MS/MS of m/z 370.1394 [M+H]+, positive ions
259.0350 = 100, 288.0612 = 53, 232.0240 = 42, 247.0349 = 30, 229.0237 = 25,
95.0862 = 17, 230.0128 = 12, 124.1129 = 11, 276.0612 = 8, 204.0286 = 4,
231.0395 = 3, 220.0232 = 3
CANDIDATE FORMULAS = C15H15F4N7 (-1.0 ppm), C20H20FN3OS (+2.7 ppm), C12H24F5N3S2 (-2.9 ppm), C13H28N3O3PS2 (+3.1 ppm); 92 CHNOPSFCl formulas within 10 ppm
FORMULA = C20H20FN3OS
PRECURSOR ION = C20H21FN3OS+
FRAGMENTS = 288.0612 C14H11FN3OS+, 276.0612 C13H11FN3OS+, 259.0350 C13H8FN2OS+, 247.0349 C12H8FN2OS+, 229.0237 C12H6FN2S+, 124.1129 C8H14N+, 95.0862 C7H11+
GROUPS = tertiary amine, benzene ring, thiophene, pyrimidine, aryl fluoride
SMILES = O=c1[nH]c(CN2CC3CCCCC32)nc2cc(-c3ccc(F)cc3)sc12
INSTRUMENT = Bruker timsTOF Pro 2
COLLISION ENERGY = 40 eV
CCS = 191.9
